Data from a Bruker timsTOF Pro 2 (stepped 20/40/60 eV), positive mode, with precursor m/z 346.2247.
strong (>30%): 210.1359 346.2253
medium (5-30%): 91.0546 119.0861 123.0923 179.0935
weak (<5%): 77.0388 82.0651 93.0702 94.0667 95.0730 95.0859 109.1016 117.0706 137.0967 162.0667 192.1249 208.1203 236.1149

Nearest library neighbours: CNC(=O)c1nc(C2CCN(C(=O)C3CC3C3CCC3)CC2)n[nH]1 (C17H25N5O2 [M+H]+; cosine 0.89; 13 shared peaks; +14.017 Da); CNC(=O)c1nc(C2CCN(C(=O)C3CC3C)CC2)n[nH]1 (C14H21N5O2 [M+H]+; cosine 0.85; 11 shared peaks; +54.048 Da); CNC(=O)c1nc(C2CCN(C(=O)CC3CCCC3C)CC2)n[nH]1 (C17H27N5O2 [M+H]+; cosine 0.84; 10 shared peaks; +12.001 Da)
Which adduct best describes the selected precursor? [M+H]+
Determine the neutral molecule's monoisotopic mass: 345.2165
Which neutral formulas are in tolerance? C13H30F3N5S (+0.1 ppm), C10H29ClFN9O (+1.9 ppm), C18H27N5O2 (+2.7 ppm), C13H25F2N9 (-7.7 ppm), C16H26F3N5 (+9.8 ppm); 18 CHNOPSFCl formulas within 10 ppm
Top-ranked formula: C18H27N5O2
Can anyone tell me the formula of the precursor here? C18H28N5O2+
Which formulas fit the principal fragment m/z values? 210.1359 C9H16N5O+; 179.0935 C8H11N4O+; 91.0546 C7H7+
Proposed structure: CNC(=O)c1nc(C2CCN(C(=O)C3CC3C3CCCC3)CC2)n[nH]1
Record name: 3-[1-(2-cyclopentylcyclopropanecarbonyl)piperidin-4-yl]-N-methyl-1H-1,2,4-triazole-5-carboxamide
